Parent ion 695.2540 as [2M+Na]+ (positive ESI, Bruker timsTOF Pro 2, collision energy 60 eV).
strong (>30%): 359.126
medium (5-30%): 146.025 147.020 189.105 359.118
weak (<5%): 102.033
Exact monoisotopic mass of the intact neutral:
336.1335
Precursor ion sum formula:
C34H32N12NaO4+
Chemical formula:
C17H16N6O2
What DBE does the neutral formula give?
13
Substructure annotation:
amide; pyridine; piperidine; pyrimidine
What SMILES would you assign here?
O=C(c1cccnc1)N1CCCCC1c1nc(-c2ncccn2)no1
